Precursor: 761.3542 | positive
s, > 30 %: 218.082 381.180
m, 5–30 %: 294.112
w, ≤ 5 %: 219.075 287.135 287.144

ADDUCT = [2M+H]+
FORMULA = C22H24N2O4
FRAGMENTS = 381.180 C22H25N2O4+, 294.112 C18H16NO3+, 218.082 C12H12NO3+
GROUPS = amide; benzene ring; morpholine; pyrrolidine
SMILES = O=C(c1ccc(C(=O)N2CCC(Oc3ccccc3)C2)cc1)N1CCOCC1
INSTRUMENT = Bruker timsTOF Pro 2
COLLISION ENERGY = 60 eV
CCS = 284.3
